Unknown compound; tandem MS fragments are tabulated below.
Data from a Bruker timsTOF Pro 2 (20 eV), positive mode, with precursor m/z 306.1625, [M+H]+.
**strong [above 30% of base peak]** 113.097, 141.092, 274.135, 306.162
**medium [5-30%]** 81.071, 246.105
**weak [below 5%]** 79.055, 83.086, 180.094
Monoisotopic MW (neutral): 305.1540. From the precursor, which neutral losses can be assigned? CH4O (methanol) to 274.135. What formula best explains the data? C16H20FN3O2. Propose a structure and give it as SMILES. COCCC1(C(=O)Nc2nc3cc(F)ccc3n2C)CCC1.
